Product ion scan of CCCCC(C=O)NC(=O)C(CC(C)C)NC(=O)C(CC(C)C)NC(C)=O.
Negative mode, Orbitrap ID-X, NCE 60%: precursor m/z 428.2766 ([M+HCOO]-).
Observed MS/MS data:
major: [41.9981 [CNO-] 58.0293 [C2H4NO-] 129.1029 [C6H13N2O-] 197.1654 [C11H21N2O-] 225.1603 [C12H21N2O2-] 227.1759 [C12H23N2O2-]]
moderate: [44.9977 82.0657 [C5H8N-] 84.0086 [C3H2NO2-] 112.0764 [C6H10NO-] 114.0920 [C6H12NO-] 124.0764 [C7H10NO-] 130.0869 [C6H12NO2-] 139.0872 [C7H11N2O-] 140.0712 [C7H10NO2-] 170.1056 [C8H14N2O2-] 195.1499 [C11H19N2O-] 199.1810 [C11H23N2O-] 208.1338 [C12H18NO2-] 340.2595 [C18H34N3O3-]]
